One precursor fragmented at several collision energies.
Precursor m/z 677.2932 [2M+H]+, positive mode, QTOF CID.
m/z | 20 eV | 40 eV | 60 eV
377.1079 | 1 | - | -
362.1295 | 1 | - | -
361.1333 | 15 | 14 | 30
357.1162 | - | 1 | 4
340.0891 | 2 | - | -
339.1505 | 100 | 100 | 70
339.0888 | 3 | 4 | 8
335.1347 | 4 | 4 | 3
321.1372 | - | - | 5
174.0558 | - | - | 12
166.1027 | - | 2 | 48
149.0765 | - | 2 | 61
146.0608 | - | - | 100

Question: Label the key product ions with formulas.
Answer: 339.1505 C20H20FN2O2+; 166.1027 C10H13FN+; 149.0765 C10H10F+
Question: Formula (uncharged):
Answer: C20H19FN2O2
Question: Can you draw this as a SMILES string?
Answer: O=C1Nc2ccccc2C1CC(=O)N1CCCC1c1ccc(F)cc1
